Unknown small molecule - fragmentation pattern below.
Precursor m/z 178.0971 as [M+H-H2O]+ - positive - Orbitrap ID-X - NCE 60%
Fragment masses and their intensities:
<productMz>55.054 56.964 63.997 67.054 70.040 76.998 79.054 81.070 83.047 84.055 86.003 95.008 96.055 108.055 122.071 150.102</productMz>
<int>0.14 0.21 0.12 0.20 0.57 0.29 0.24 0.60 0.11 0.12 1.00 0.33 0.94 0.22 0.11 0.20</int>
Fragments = 108.055 C5H6N3+; 96.055 C4H6N3+; 81.070 C6H9+; 79.054 C6H7+; 70.040 C2H4N3+
Formula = C9H13N3O2
Rdbe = 5
Groups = carboxylic acid
Smiles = O=C(O)C1CCC(c2ncn[nH]2)CC1
